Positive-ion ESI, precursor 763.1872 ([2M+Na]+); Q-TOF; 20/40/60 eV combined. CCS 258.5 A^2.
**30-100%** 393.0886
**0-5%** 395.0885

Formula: C19H18N2O4S
